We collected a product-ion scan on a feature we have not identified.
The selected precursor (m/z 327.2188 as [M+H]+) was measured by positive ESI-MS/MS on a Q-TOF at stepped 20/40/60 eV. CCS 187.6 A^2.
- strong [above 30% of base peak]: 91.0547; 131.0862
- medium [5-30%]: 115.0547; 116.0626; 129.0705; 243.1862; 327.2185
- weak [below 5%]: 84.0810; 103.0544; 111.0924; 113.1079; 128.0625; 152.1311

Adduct [M+H]+ -> M = 327.2188 - 1.0073 = 326.2115 Da
Of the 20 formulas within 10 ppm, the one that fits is C19H26N4O (+2.6 ppm, RDBE 9).
Main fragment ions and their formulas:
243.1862 C16H23N2+, loss of C3H4N2O
131.0862 C10H11+, loss of C9H16N4O
129.0705 C10H9+, loss of C9H18N4O
116.0626 C9H8+, loss of C10H19N4O
91.0547 C7H7+, loss of C12H20N4O; benzyl/tropylium
Interpreted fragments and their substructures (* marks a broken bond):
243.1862 *C(C)N1CCN(CC(C)=Cc2ccccc2)CC1
131.0862 *CC(C)=Cc1ccccc1
129.0705 *CC(C)=Cc1ccccc1
116.0626 *C(C)=Cc1ccccc1
This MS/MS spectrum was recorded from CC(=Cc1ccccc1)CN1CCN(C(C)c2nc(C)no2)CC1, which has the formula C19H26N4O.
